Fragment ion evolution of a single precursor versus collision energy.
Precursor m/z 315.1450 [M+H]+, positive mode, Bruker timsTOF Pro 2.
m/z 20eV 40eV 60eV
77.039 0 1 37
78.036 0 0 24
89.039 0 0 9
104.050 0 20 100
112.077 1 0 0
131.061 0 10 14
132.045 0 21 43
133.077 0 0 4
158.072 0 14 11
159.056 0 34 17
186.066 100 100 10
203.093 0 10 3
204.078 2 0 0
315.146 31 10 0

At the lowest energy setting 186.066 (C10H8N3O+) is the base peak; at the highest, 104.050 (C7H6N+) is.
Predicted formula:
C16H18N4O3
Best-matching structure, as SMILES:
Cc1cc(-n2cncn2)ccc1C(=O)NC1CCC(C(=O)O)C1
Exam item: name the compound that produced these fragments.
(1S,3R)-3-[2-methyl-4-(1H-1,2,4-triazol-1-yl)benzamido]cyclopentane-1-carboxylic acid
